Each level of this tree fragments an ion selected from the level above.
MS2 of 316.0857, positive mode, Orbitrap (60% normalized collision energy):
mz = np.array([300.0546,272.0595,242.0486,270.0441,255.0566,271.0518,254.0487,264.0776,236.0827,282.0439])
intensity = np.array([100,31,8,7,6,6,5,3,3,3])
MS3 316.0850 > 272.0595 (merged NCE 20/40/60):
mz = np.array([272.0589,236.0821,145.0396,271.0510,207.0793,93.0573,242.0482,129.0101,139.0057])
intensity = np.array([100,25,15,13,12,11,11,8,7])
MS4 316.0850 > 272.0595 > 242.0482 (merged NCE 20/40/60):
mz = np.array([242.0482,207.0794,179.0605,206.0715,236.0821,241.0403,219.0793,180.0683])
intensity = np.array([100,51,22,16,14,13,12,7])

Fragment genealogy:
C16H15ClN3O2+ -(C2H4O)-> C14H11ClN3O+ -(CH2O)-> C13H9ClN3+
Adduct	[M+H]+
Formula	C16H14ClN3O2
Name	Tyrphostin
Smiles	COc1cc2c(Nc3cccc(Cl)c3)ncnc2cc1OC
